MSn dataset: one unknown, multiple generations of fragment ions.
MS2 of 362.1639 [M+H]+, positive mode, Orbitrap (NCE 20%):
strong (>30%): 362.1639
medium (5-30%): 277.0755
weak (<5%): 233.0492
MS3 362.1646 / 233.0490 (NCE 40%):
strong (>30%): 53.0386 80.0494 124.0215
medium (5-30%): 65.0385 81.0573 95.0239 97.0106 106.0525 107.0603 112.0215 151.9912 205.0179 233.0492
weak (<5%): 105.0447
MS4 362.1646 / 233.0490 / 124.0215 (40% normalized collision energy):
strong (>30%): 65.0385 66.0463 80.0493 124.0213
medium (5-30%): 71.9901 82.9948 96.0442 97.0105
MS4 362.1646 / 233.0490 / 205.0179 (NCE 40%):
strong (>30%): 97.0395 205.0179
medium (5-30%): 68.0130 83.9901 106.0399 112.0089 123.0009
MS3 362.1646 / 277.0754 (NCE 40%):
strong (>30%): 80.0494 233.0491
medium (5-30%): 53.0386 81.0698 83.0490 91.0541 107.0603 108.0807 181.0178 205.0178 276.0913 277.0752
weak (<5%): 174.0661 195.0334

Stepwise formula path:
C17H24N5O2S+, minus C7H15NO gives C10H9N4OS+, minus C2H4 gives C8H5N4OS+
C17H24N5O2S+, minus C5H11N gives C12H13N4O2S+
Q: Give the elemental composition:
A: C17H23N5O2S
Q: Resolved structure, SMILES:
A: O=C(CC1CCN(c2nnc(-c3ccon3)s2)CC1)NC1CCCC1
